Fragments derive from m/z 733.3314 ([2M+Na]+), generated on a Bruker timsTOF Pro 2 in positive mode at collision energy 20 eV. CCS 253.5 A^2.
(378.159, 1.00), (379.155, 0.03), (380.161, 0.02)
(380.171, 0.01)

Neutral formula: C20H22FN3O2.
